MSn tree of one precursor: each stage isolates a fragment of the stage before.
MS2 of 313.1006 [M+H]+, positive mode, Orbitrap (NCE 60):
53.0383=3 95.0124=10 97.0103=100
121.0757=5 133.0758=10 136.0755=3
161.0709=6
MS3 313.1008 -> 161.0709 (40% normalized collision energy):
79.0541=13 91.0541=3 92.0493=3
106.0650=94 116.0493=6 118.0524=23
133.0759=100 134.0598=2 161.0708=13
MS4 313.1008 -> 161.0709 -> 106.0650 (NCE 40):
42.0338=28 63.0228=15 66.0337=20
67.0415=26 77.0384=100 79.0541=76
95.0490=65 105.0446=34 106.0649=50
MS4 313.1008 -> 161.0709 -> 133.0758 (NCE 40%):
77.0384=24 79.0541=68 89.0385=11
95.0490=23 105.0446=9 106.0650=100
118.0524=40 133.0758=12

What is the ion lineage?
C17H17N2O2S+ -(C8H8OS)-> C9H9N2O+ -(C2HNO)-> C7H8N+
C17H17N2O2S+ -(C8H8OS)-> C9H9N2O+ -(CO)-> C8H9N2+
Q: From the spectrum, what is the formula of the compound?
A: C17H16N2O2S
Q: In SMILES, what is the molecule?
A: Cc1cc(NCc2cccs2)ccc1NC(=O)c1ccco1
